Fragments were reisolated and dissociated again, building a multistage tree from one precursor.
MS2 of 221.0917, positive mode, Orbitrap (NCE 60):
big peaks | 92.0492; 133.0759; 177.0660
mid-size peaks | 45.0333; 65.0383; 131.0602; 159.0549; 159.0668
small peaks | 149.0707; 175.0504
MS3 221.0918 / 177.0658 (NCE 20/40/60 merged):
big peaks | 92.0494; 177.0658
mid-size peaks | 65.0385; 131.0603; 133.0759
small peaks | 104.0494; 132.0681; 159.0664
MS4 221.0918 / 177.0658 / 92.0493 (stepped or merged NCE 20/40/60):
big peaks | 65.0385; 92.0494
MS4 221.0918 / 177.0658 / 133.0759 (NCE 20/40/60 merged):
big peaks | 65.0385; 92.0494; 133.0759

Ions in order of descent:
C11H13N2O3+, minus C2H4O gives C9H9N2O2+, minus CO2 gives C8H9N2+
By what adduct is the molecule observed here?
[M+H]+
Which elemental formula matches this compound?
C11H12N2O3
Putative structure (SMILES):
OCCn1c(C)nc2cc(C(=O)O)ccc21
